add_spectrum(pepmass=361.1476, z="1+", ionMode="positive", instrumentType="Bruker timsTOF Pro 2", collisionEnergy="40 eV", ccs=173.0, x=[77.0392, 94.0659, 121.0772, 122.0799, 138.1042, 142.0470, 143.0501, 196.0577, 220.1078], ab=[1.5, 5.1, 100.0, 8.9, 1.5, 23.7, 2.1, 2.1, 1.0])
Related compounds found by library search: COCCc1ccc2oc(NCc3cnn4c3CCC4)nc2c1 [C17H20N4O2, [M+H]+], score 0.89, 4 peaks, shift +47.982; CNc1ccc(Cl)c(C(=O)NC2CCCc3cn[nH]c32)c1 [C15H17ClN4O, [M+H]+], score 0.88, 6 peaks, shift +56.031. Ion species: [M+H]+. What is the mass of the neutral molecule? 360.1398. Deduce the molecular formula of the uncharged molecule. C18H18F2N4O2. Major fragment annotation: 142.0470 C7H6F2N+. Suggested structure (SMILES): O=C(NC1CCc2[nH]ncc2C1)C1CC(=O)N(c2ccc(F)cc2F)C1.
